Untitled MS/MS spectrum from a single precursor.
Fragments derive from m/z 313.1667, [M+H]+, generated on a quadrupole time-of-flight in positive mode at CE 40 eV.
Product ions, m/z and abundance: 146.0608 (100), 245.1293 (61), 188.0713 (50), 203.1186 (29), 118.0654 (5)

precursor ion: C17H21N4O2+
fragments: 245.1293 C14H17N2O2+; 203.1186 C12H15N2O+; 188.0713 C11H10NO2+; 146.0608 C9H8NO+; 118.0654 C8H8N+
formula: C17H20N4O2
rdbe: 10
smiles: c12ccc(C(=O)NC(C)Cn3ccnc3)cc1CCN2C(C)=O
